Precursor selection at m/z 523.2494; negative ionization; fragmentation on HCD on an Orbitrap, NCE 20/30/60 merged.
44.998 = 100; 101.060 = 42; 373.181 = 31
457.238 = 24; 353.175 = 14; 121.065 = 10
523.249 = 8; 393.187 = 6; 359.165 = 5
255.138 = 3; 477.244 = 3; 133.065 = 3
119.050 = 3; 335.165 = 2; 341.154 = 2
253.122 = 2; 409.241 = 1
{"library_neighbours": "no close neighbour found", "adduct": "[M+HCOO]-", "formula": "C27H36F2O5", "fragments": "457.238 C27H34FO5-, 353.175 C22H25O4-, 255.138 C17H19O2-, 121.065 C8H9O-, 101.060 C5H9O2-, 44.998 CHO2-", "name": "diflucortolone valerate", "smiles": "CCCCC(=O)OCC(=O)C1C(C)CC2C3CC(F)C4=CC(=O)C=CC4(C)C3(F)C(O)CC21C"}
